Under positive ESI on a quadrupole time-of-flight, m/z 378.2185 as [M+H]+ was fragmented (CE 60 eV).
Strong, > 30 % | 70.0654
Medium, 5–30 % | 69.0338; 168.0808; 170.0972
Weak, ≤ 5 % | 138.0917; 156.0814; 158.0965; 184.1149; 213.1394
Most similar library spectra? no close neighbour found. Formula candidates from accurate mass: C17H33Cl2N5 (-0.2 ppm), C10H26F3N9O3 (+0.4 ppm), C23H27N3O2 (+2.4 ppm), C18H33FNO4P (-5.0 ppm), C16H32FN5S2 (+7.7 ppm); 43 CHNOPSFCl formulas within 10 ppm. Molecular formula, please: C23H27N3O2. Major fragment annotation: 170.0972 C12H12N+; 168.0808 C12H10N+; 138.0917 C8H12NO+; 70.0654 C4H8N+; 69.0338 C4H5O+. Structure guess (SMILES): c12ccncc1cccc2C1CCN(C(=O)C2CCCN2C(=O)C2CC2)CC1.
